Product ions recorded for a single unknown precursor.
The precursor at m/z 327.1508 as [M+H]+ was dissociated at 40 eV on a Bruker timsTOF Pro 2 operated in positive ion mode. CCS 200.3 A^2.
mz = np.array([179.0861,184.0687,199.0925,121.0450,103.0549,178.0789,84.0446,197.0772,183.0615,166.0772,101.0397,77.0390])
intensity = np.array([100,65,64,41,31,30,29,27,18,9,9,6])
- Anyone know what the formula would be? C19H19FN2O2
- Resolved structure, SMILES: O=C1CCC(C(=O)NC(Cc2ccccc2)c2ccccc2F)N1
